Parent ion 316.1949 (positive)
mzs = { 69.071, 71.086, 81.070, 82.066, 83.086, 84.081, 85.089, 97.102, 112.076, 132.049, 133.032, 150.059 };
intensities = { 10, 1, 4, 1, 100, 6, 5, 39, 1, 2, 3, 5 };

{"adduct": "[M+H]+", "neutral_mass": "315.1868", "formula": "C16H29NO3S", "precursor_ion": "C16H30NO3S+", "fragments": "150.059 C5H12NO2S+, 133.032 C5H9O2S+, 97.102 C7H13+, 85.089 C5H11N+, 84.081 C5H10N+, 83.086 C6H11+, 81.070 C6H9+, 69.071 C5H9+", "smiles": "CCCCC1CCC(C(=O)NCCC2CS(=O)(=O)C2)CC1", "instrument": "Bruker timsTOF Pro 2", "collision_energy": "40 eV", "ccs": "183.2"}
